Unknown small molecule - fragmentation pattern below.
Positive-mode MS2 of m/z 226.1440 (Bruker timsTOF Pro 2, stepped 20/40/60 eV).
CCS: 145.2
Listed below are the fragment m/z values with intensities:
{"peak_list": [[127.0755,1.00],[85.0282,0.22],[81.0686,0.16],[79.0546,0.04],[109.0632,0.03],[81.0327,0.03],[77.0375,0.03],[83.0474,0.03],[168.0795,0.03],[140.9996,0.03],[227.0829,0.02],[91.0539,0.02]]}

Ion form [M+H-CH3OH]+; neutral M computed as 226.1440 + 31.0189 = 257.1629.
Entry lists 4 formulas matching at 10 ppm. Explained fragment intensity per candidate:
C13H23NO4 +0.9 ppm, 95%
C11H20FN5O -8.8 ppm, 23%
m/z 127.0755: C7H11O2+ (C13H23NO4); unassigned (C11H20FN5O).
The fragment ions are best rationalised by C13H23NO4 (delta +0.9 ppm, RDBE 3).
Going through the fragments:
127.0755 C7H11O2+, loss of C5H9NO
109.0632 C7H9O+, loss of C5H11NO2
85.0282 C4H5O2+, loss of C8H15NO
81.0686 C6H9+, loss of C6H11NO3
81.0327 C5H5O+, loss of C7H15NO2
79.0546 C6H7+, loss of C6H13NO3
77.0375 C6H5+, loss of C6H15NO3
With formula C13H23NO4, the structure that explains the spectrum is COC(=O)CN(C(=O)CCC1CCCO1)C(C)C.
